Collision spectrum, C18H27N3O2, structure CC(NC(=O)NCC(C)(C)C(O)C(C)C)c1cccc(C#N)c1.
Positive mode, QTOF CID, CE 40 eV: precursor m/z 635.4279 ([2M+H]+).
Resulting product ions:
128.144/45 C8H18N+|146.155/23 C8H20NO+|160.078/8 C10H10NO+|190.098/9 C10H12N3O+|300.207/100|318.218/75 C18H28N3O2+
